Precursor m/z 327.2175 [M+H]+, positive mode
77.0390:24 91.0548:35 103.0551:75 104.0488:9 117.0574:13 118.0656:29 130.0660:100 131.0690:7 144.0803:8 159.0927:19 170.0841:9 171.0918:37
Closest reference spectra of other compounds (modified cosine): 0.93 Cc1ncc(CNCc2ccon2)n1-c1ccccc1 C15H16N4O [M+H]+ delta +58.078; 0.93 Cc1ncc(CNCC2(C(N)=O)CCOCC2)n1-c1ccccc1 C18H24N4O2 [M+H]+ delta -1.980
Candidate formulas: C19H26N4O (-1.3 ppm), C18H30O5 (+2.8 ppm), C16H27FN4O2 (-4.8 ppm); 20 CHNOPSFCl formulas within 10 ppm
Composition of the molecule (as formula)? C19H26N4O
Top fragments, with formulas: 171.0918 C11H11N2+; 170.0841 C11H10N2+; 159.0927 C10H11N2+; 91.0548 C7H7+; 77.0390 C6H5+
Diagnostic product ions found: 77.0390 = phenyl
Which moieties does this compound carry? secondary amine; tertiary amine; benzene ring; morpholine; pyrrolidine; imidazole
What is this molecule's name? ({hexahydro-1H-pyrrolo[2,1-c][1,4]oxazin-3-yl}methyl)[(2-methyl-1-phenyl-1H-imidazol-5-yl)methyl]amine
Structure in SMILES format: Cc1ncc(CNCC2CN3CCCC3CO2)n1-c1ccccc1
Instrument: Bruker timsTOF Pro 2
Which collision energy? 60 eV
Collision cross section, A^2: 184.1
